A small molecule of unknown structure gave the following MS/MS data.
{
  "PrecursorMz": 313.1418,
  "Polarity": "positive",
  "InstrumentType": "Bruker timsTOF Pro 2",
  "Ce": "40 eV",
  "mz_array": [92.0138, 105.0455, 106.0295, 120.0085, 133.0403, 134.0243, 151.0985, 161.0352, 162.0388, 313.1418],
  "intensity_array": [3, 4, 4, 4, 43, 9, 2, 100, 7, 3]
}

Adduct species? [M+H]+. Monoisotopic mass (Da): 312.1335. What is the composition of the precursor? C15H17N6O2+. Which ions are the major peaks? 161.0352 C8H5N2O2+; 133.0403 C7H5N2O+; 105.0455 C6H5N2+. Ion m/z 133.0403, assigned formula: C7H5N2O+. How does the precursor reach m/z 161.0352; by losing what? C7H12N4. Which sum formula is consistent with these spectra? C15H16N6O2. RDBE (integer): 11. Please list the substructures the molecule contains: amide, pyridine. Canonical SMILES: CCc1nnc2n1CCN(C(=O)c1cnc3onc(C)c3c1)C2.
